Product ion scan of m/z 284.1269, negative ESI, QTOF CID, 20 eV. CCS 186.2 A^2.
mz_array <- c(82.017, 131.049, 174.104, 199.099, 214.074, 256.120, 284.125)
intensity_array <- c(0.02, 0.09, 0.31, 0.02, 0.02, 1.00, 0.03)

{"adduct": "[M-H]-", "neutral_mass": "285.1338", "precursor_ion": "C13H14N7O-", "fragments": "174.104 C10H12N3-", "formula": "C13H15N7O", "rdbe": "10", "groups": "amide; benzene ring; pyrazole", "smiles": "CC(C)n1cc2cc(NC(=O)Cn3cnnn3)ccc2n1"}
